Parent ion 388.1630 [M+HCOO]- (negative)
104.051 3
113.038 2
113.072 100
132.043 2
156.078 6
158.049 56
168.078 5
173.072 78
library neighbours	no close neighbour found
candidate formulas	C17H21N5O3 (+1.0 ppm), C16H25NO7 (+4.9 ppm), C11H26ClN5O5 (+7.4 ppm), C13H27ClFN3O4 (-7.6 ppm), C14H31Cl2N3S (+9.4 ppm); 42 CHNOPSFCl formulas within 10 ppm
formula	C17H21N5O3
fragments	173.072 C10H9N2O-; 156.078 C6H10N3O2-; 113.072 C5H9N2O-
rdbe	10
groups	lactam; urea; benzene ring
smiles	CC(CNC(=O)N1CCNC(=O)CC1)c1nc(-c2ccccc2)no1
instrument	Bruker timsTOF Pro 2
collision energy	40 eV
ccs	197.0
